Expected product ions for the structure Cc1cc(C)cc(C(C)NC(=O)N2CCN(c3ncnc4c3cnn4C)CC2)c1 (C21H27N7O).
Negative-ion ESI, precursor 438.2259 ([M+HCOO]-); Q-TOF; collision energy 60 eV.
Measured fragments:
strong (>30%): 148.063 [C6H6N5-]
medium (5-30%): 162.079 [C7H8N5-] 217.121 [C10H13N6-]
weak (<5%): 120.046 121.054 [C5H5N4-] 147.055 188.082 188.088
